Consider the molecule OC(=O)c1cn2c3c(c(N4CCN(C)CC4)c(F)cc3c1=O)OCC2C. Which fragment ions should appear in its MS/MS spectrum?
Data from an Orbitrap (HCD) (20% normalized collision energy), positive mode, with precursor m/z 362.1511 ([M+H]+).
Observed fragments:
ms2 <- data.frame(mz_array = c(362.1509, 318.1612, 261.1034),
  intensity_array = c(96, 100, 8))
